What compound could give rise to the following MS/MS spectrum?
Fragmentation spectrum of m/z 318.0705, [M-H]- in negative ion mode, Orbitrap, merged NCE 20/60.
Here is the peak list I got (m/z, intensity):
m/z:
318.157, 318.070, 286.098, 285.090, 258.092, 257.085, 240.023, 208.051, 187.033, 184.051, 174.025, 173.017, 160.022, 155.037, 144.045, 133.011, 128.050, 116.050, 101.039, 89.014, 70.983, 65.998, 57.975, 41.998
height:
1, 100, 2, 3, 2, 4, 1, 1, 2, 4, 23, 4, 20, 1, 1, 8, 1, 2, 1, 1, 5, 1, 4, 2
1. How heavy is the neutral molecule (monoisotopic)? 319.0779
2. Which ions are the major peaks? 160.022 C9H6NS-
3. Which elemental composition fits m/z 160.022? C9H6NS-
4. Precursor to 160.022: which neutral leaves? C9H6N2O
5. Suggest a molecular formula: C18H13N3OS
6. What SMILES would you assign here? O=c1cc(-c2ccccc2)[nH]n1-c1nc(-c2ccccc2)cs1
